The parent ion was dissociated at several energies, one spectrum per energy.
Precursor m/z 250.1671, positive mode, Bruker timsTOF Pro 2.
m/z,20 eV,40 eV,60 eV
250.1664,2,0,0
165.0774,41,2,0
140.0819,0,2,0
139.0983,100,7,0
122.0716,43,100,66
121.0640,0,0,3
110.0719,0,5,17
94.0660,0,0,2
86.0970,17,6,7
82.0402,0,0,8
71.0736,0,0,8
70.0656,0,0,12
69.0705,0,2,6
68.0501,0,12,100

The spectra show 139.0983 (C6H11N4+) as the strongest signal at low energy, with 68.0501 (C4H6N+) taking its place at high energy.
Question: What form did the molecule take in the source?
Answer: [M+H]+
Question: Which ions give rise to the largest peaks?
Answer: 165.0774 C7H9N4O+; 139.0983 C6H11N4+; 122.0716 C6H8N3+; 110.0719 C5H8N3+; 86.0970 C5H12N+; 70.0656 C4H8N+; 68.0501 C4H6N+
Question: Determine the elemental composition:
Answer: C12H19N5O
Question: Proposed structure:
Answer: CC1(C)CC1NC(=O)NCc1nc(C2CC2)n[nH]1
